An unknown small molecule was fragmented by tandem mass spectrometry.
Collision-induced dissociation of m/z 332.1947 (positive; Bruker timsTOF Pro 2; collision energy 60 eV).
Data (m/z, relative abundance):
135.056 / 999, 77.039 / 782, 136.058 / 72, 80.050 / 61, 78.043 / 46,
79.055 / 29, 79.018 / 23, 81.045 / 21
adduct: [M+H]+
formula: C16H24F3N3O
smiles: CCCN(CC(F)(F)F)C(=O)c1cc(C2CC2)n(C(C)(C)C)n1
